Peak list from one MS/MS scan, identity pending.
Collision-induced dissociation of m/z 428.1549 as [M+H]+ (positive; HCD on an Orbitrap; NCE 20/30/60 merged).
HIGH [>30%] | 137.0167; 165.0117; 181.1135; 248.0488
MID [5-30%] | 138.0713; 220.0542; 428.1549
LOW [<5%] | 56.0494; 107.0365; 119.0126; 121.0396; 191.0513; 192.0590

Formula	C21H22FN5O2S
Smiles	CCc1nc2sc(C(c3ccco3)N3CCN(c4ccccc4F)CC3)c(O)n2n1
